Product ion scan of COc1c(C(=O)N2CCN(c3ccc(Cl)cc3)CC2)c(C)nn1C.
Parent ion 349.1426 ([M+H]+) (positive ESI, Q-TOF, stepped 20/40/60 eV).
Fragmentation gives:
349.143 [100]; 223.064 [7]; 211.100 [7]; 181.053 [4]; 168.058 [7]; 166.042 [4]; 154.042 [6]; 153.066 [26]; 153.034 [6]; 139.051 [53]; 138.043 [21]; 138.011 [9]; 132.081 [15]; 118.065 [5]; 117.058 [4]; 93.045 [4]; 71.060 [6]
Ion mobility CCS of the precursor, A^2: 189.2
